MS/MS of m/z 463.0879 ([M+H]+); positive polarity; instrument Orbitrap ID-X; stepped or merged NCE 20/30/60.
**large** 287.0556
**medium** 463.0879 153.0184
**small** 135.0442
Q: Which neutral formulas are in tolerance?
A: C20H16F2N4O5S (-0.7 ppm), C14H24ClFN4O6S2 (-0.8 ppm), C21H18O12 (+1.7 ppm), C12H25Cl2FN2O11 (-2.9 ppm); 211 CHNOPSFCl formulas within 5 ppm
Q: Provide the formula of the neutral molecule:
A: C21H18O12
Q: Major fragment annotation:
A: 287.0556 C15H11O6+; 153.0184 C7H5O4+
Q: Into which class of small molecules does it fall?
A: Flavonoids / Flavonoid glycosides
Q: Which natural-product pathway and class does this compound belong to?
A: Shikimates and Phenylpropanoids; Flavonoids; Flavones
Q: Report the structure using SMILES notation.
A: O=C(O)C1OC(Oc2cc(O)c3c(=O)cc(-c4ccc(O)c(O)c4)oc3c2)C(O)C(O)C1O
Q: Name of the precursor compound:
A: Luteolin-7-glucuronide
